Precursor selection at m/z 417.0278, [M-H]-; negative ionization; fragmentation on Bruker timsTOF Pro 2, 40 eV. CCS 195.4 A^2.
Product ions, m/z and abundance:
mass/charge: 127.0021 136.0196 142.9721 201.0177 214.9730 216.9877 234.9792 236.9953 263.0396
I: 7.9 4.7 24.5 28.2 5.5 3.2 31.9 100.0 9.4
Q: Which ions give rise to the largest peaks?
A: 234.9792 C12H5ClFS-, 201.0177 C12H6FS-, 127.0021 C6H4FS-
Q: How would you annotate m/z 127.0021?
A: C6H4FS-
Q: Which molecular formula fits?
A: C20H13ClF2N2O2S
Q: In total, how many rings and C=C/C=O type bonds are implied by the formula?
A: 14
Q: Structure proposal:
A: NC(=O)c1cc(NC(=O)c2c(F)cccc2Sc2ccc(Cl)cc2)ccc1F
Q: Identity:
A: 5-{2-[(4-chlorophenyl)sulfanyl]-6-fluorobenzamido}-2-fluorobenzamide
